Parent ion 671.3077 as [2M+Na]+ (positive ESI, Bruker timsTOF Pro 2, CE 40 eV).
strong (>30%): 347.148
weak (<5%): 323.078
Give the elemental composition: C18H20N4O2
Main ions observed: 347.148 C18H20N4NaO2+
